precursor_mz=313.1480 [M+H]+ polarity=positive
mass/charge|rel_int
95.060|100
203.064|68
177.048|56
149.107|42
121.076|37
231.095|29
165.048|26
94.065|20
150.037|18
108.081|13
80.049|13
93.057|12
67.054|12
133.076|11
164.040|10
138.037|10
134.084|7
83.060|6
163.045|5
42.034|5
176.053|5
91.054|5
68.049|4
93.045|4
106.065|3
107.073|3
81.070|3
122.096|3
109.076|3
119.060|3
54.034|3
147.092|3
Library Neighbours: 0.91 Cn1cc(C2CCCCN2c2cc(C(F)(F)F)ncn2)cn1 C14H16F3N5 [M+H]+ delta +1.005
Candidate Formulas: C17H20N4S (-0.5 ppm), C9H24N6O2S2 (+1.6 ppm), C12H23F2N2O3P (-2.3 ppm); 16 CHNOPSFCl formulas within 5 ppm
Formula: C17H20N4S
Fragments: 203.064 C11H11N2S+; 177.048 C9H9N2S+; 149.107 C9H13N2+; 121.076 C7H9N2+; 95.060 C5H7N2+
Smiles: c1ccc(C)c2nc(N3CCCCC3c3cnn(C)c3)sc12
Instrument: Orbitrap ID-X
Collision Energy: NCE 60
